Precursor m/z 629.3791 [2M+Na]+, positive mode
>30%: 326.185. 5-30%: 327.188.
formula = C17H25N3O2
rdbe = 7
instrument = Bruker timsTOF Pro 2
collision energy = 60 eV
ccs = 250.8
